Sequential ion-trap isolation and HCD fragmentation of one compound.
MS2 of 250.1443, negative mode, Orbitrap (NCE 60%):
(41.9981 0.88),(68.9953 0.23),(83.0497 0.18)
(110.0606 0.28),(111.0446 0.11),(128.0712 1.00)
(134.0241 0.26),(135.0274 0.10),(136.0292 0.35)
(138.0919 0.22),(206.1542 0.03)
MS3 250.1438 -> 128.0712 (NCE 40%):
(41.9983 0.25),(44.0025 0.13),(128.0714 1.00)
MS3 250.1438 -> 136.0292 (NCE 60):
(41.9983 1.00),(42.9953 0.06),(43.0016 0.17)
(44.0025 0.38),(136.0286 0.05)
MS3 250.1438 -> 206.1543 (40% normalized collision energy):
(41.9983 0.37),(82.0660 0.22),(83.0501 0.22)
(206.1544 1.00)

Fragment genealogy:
C14H20NO3- -(C8H10O)-> C6H10NO2-
C14H20NO3- -(CO2)-> C13H20NO-
{"adduct": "[M-H]-", "formula": "C14H21NO3", "smiles": "O=C(NC1(C(=O)O)CCCC1)C1CC12CCCC2"}
